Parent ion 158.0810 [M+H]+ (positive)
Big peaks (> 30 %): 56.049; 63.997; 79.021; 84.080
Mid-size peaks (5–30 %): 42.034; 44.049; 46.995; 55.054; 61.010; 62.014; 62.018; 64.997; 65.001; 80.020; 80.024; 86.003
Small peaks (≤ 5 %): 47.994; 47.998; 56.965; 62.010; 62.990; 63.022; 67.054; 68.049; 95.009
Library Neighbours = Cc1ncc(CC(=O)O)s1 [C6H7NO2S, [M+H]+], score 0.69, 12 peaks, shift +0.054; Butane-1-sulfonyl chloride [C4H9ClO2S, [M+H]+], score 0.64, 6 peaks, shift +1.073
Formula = C7H11NO3
Diagnostic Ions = 84.080 = tetrahydropyridinium (piperidine type)
Smiles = O=C(O)CN1CCCCC1=O
Name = (2-oxopiperidin-1-yl)acetic acid
Instrument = Orbitrap ID-X
Collision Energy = NCE 60
